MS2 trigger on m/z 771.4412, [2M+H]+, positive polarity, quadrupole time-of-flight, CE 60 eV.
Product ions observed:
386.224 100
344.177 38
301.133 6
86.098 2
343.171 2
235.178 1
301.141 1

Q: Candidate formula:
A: C22H28FN3O2
Q: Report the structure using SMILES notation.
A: COc1ccc(C(=O)Nc2cc(C)cc(N3CCN(C(C)C)CC3)c2)c(F)c1
